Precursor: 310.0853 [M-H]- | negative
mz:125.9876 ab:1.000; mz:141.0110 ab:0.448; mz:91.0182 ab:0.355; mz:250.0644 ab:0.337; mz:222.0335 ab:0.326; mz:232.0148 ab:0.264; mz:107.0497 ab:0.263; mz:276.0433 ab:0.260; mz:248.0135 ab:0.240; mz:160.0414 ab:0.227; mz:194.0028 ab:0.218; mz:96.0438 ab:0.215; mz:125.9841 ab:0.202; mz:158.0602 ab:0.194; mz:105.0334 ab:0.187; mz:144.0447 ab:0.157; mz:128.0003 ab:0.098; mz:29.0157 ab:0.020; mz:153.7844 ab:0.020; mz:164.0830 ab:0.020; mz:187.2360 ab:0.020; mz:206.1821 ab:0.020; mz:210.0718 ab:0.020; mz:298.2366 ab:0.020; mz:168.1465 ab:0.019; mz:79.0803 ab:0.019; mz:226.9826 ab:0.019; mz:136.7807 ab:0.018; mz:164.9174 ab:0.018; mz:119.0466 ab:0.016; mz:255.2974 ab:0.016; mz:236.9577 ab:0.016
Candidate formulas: C15H18ClNO4 (+0.5 ppm), C10H15F2N3O6 (-1.0 ppm), C8H15ClFN7O3 (+5.4 ppm), C14H13N7S (-8.8 ppm); 49 CHNOPSFCl formulas within 10 ppm
Suggest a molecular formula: C15H18ClNO4
Can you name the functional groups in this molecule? carboxylic acid; amide; methoxy; benzene ring; aryl chloride
Name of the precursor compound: 4-(4-chloro-3-methoxybenzamido)cyclohexane-1-carboxylic acid
Enter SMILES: COc1cc(C(=O)NC2CCC(C(=O)O)CC2)ccc1Cl
MS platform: Bruker timsTOF Pro 2
Which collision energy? 60 eV
Collision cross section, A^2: 179.8
